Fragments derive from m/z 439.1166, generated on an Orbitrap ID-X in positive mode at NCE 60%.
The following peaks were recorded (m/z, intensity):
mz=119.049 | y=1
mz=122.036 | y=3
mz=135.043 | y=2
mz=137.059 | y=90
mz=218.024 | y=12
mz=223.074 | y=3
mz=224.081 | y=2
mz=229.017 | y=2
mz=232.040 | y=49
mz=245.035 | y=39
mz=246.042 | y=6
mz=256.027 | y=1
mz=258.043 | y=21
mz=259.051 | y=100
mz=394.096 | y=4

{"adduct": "[M+H]+", "formula": "C22H19ClN4O4", "smiles": "COc1cc(CNc2ccc(Cl)c(-c3nc4ncccc4o3)c2)ccc1OCC(N)=O"}
